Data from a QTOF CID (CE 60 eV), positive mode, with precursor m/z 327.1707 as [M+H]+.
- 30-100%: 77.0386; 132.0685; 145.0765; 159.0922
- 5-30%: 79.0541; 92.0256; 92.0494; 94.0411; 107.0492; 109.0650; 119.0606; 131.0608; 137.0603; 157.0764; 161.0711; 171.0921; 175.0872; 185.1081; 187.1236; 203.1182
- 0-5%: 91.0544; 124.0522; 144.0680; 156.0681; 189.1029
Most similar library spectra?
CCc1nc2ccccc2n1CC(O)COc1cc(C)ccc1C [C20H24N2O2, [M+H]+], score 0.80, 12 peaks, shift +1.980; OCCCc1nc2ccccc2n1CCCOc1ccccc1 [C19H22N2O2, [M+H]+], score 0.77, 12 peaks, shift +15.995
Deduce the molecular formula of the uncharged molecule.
C19H22N2O3
Diagnostic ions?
77.0386 = phenyl
Does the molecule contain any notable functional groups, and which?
alcohol; methoxy; benzene ring; imidazole
SMILES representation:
COc1cccc(OCCCn2c(CCO)nc3ccccc32)c1
